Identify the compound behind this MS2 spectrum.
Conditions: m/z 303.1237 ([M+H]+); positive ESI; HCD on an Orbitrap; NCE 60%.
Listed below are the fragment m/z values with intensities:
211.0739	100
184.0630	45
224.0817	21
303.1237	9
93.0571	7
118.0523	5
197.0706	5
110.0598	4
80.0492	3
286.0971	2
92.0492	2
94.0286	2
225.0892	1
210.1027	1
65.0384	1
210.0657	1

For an [M+H]+ ion, the uncharged species has mass 303.1237 - 1.0073 = 302.1164 Da.
22 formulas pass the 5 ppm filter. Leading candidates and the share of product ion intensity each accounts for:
C8H12F2N10O +0.2 ppm, 99%
C10H15F5N4O -0.6 ppm, 71%
C18H14N4O -1.1 ppm, 100%
C10H16ClFN8 -2.1 ppm, 96%
C15H15FN4O2 -4.9 ppm, 99%
Parsimony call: C18H14N4O (-1.1 ppm, RDBE 14) beats C8H12F2N10O, which covers the fragments equally but needs more heteroatom kinds.
Going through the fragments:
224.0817 C13H10N3O+, loss of C5H5N
211.0739 C12H9N3O+, loss of C6H6N
197.0706 C12H9N2O+, loss of C6H6N2
93.0571 C6H7N+, loss of C12H8N3O
Rough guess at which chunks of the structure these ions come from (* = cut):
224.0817 *CNc1ccc(-c2nc3ncccc3o2)cc1
211.0739 *Nc1ccc(-c2nc3ncccc3o2)cc1
197.0706 *c1ccc(-c2nc3ncccc3o2)cc1
93.0571 *Cc1ccccn1
These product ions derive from c1ccc(CNc2ccc(-c3nc4ncccc4o3)cc2)nc1, molecular formula C18H14N4O.
Isomers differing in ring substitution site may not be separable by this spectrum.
